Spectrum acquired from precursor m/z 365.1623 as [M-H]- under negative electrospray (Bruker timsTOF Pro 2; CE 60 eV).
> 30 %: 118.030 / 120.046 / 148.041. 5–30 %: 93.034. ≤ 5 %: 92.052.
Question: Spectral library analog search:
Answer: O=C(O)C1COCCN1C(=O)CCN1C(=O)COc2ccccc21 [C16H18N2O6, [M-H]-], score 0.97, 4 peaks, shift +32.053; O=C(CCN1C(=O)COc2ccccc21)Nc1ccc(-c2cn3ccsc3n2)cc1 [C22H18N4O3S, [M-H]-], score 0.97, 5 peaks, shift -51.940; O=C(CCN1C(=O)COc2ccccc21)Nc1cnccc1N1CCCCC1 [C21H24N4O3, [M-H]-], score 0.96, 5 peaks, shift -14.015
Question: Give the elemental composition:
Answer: C20H22N4O3
Question: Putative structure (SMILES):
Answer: O=C(CCN1C(=O)COc2ccccc21)Nc1ccc(N2CCCC2)nc1
